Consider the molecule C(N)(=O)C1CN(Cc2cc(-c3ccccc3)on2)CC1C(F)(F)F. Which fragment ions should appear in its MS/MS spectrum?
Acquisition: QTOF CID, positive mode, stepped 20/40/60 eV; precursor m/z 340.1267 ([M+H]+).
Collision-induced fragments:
strong (>30%): 166.048 195.075 340.128
medium (5-30%): 137.021 138.053 150.053 178.048
weak (<5%): 98.040 103.036 130.047
Ion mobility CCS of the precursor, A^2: 177.4
